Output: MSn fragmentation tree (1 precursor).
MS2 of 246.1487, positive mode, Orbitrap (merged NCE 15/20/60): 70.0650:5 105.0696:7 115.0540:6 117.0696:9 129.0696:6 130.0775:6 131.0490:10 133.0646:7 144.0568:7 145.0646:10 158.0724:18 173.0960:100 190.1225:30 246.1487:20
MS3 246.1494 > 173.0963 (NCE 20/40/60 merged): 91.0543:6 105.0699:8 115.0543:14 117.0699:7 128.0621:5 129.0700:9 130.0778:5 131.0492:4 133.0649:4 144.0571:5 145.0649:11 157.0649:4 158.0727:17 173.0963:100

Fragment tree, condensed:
C15H20NO2+ -(C3H7NO)-> C12H13O+
{"adduct": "[M+H]+", "formula": "C15H19NO2", "class": "Organoheterocyclic compounds > Coumarans", "name": "Tasimelteon", "smiles": "CCC(=O)NCC1CC1c1cccc2c1CCO2"}
